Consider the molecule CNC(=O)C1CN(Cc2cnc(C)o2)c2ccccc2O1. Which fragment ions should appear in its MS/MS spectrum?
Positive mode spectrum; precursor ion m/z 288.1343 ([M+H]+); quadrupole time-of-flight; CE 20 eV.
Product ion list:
strong (>30%): 96.045 193.098
medium (5-30%): 134.061 192.090 205.098 229.098 246.124 288.135
weak (<5%): 148.077 161.048 161.071 203.082
